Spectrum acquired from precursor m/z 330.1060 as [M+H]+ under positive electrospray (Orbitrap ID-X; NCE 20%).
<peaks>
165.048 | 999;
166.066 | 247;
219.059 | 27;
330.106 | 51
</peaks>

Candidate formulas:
C12H16F5N3S (+0.7 ppm), C15H18F2NO3P (-1.6 ppm), C11H18ClF6NO (+1.9 ppm), C17H16FN3OS (-3.3 ppm), C22H16ClN (+4.9 ppm); 33 CHNOPSFCl formulas within 5 ppm
What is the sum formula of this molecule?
C17H16FN3OS
Assign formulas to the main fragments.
166.066 C9H9FNO+, 165.048 C8H9N2S+
The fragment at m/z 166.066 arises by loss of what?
C8H8N2S
Predicted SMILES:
Cc1cc(C)c(C#N)c(SCCC(=O)Nc2ccc(F)cc2)n1
